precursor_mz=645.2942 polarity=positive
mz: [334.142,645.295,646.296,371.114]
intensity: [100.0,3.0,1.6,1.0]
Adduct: [2M+Na]+
Formula: C19H21NO3
Fragments: 334.142 C19H21NNaO3+
Instrument: Bruker timsTOF Pro 2
Collision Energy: 20/40/60 eV combined
Ccs: 261.3
